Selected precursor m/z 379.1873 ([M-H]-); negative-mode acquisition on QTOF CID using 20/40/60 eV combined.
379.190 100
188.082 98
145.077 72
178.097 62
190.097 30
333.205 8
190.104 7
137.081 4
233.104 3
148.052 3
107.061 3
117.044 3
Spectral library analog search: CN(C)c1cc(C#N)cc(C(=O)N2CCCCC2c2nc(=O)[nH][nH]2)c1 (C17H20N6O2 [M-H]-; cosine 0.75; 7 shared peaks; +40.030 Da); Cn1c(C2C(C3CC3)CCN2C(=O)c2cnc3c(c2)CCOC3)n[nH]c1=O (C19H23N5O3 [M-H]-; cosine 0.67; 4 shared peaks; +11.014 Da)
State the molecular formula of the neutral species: C20H24N6O2
Precursor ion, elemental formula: C20H23N6O2-
Label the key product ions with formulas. 233.104 C11H13N4O2-, 190.097 C10H12N3O-, 188.082 C10H10N3O-, 178.097 C9H12N3O-, 148.052 C7H6N3O-, 145.077 C9H9N2-, 137.081 C6H9N4-
Structure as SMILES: CCc1cn2c(C(=O)N3CCC(C4CC4)C3c3n[nH]c(=O)n3C)cccc2n1
